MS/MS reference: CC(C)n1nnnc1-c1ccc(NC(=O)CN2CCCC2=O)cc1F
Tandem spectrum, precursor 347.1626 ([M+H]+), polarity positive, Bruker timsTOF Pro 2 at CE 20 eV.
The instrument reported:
strong (>30%): 98.0607 126.0554 347.1635
medium (5-30%): 262.0993 305.1164
weak (<5%): 222.1152
Ion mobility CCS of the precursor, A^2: 186.7
